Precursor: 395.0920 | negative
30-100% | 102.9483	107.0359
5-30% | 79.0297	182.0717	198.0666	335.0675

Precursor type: [M-H]-. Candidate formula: C20H17ClN4O3. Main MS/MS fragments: 198.0666 C11H8N3O-; 182.0717 C11H8N3-; 79.0297 C4H3N2-. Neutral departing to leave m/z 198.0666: C9H8ClNO2. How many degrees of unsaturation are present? 14. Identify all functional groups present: carboxylic acid; methoxy; benzene ring; aryl chloride. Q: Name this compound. I-BET762 carboxylic acid. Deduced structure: n1nc(C)n2c1C(CC(=O)O)N=C(c1ccc(Cl)cc1)c1cc(OC)ccc1-2. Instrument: Orbitrap ID-X. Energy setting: NCE 60.
